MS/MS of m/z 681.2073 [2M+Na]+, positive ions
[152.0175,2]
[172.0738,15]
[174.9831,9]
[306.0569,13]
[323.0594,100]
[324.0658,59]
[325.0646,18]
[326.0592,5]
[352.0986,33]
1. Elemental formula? C18H19NO3S
2. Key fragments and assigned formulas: 352.0986 C18H19NNaO3S+; 306.0569 C16H13NNaO2S+; 172.0738 C9H11NNaO+
3. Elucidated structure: CCS(=O)c1ccccc1C(=O)NC1c2ccccc2CC1O
4. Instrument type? Bruker timsTOF Pro 2
5. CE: 60 eV
6. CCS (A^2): 252.2
